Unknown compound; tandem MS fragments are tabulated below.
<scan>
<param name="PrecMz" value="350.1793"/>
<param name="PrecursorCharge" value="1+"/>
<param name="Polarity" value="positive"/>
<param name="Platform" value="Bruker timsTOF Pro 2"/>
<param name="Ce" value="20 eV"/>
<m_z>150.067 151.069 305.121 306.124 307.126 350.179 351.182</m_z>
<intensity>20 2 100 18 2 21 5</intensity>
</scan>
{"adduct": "[M+H]+", "formula": "C17H21F2N5O", "name": "N-[2-(2,6-difluorophenyl)-2-(dimethylamino)ethyl]-6-(dimethylamino)pyridazine-3-carboxamide", "smiles": "CN(C)c1ccc(C(=O)NCC(c2c(F)cccc2F)N(C)C)nn1"}
